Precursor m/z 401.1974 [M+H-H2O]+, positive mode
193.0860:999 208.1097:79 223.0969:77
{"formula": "C23H30O7", "fragments": "223.0969 C12H15O4+; 208.1097 C12H16O3+; 193.0860 C11H13O3+", "rdbe": "9", "class": "Lignans, neolignans and related compounds", "smiles": "C=CCc1cc(OC)c(OC(C)C(O)c2cc(OC)c(OC)c(OC)c2)c(OC)c1", "name": "2-(4-Allyl-2,6-dimethoxyphenoxy)-1-(3,4,5-trimethoxyphenyl)-1-propanol", "reported_from": "Rhaphidophora decursiva", "instrument": "Orbitrap ID-X", "collision_energy": "15% (normalized)"}
